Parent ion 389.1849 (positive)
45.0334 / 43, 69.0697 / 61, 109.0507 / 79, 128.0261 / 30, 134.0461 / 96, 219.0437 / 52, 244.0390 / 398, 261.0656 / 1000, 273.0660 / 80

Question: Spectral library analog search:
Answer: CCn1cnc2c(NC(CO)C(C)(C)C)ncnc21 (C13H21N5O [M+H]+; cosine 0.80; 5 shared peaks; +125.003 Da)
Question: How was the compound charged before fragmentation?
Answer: [M+H]+
Question: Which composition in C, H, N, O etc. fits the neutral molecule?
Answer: C19H25ClN6O
Question: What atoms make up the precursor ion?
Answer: C19H26ClN6O+
Question: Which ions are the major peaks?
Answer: 273.0660 C12H10ClN6+, 261.0656 C11H10ClN6+, 244.0390 C11H7ClN5+
Question: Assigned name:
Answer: purvalanol A
Question: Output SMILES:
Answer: CC(C)C(CO)Nc1nc(Nc2cccc(Cl)c2)c2ncn(C(C)C)c2n1
Question: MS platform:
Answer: Orbitrap ID-X
Question: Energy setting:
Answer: NCE 60%
